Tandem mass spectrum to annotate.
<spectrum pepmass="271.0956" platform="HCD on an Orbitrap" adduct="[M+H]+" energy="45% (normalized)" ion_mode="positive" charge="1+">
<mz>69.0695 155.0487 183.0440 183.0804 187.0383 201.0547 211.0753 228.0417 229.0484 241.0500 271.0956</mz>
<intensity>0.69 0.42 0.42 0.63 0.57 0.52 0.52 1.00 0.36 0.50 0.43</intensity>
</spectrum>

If [M+H]+ is correct, the neutral compound is 271.0956 - 1.0073 = 270.0883 Da.
Mass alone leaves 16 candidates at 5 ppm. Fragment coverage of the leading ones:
C11H15ClN4O2 -0.1 ppm, 84%
C10H15N4O3P +0.5 ppm, 91%
C8H18N2O6S -0.9 ppm, 100%
C16H14O4 -3.3 ppm, 100%
C7H16FN4O4P -3.7 ppm, 83%
Result: C16H14O4 (-3.3 ppm, RDBE 10). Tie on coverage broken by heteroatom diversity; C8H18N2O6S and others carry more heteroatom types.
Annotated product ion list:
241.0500 C14H9O4+, loss of C2H6
211.0753 C14H11O2+, loss of C2H4O2
201.0547 C12H9O3+, loss of C4H6O
187.0383 C11H7O3+, loss of C5H8O
183.0440 C12H7O2+, loss of C4H8O2
155.0487 C11H7O+, loss of C5H8O3
69.0695 C5H9+, loss of C11H6O4; prenyl cation
The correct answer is Alloimperatorin, C16H14O4, SMILES CC(C)=CCc1c2ccoc2c(O)c2oc(=O)ccc12.
Which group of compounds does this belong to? Phenylpropanoids and polyketides > Coumarins and derivatives
